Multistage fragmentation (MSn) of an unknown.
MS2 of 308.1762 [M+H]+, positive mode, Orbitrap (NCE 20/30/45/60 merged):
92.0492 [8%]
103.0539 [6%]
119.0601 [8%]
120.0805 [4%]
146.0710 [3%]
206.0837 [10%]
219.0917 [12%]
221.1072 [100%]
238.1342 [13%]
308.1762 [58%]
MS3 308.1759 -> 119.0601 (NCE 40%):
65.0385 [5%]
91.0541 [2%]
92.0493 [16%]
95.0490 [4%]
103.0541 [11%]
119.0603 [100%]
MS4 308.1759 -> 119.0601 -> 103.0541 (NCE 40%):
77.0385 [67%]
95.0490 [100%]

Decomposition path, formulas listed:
C19H22N3O+ -(C12H15NO)-> C7H7N2+
1. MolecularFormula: C19H21N3O
2. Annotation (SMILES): CC(C)C(=O)NC(Cc1ccccc1)c1nc2ccccc2[nH]1
